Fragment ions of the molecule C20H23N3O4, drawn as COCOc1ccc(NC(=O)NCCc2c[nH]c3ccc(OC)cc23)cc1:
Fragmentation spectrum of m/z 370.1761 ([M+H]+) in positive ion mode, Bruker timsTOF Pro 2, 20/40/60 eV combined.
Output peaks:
intense (>30%): 154.087 159.068 174.092. moderate (5-30%): 110.060 130.066 131.073 143.073 217.097. faint (<5%): 115.055 122.060 142.066 162.092.
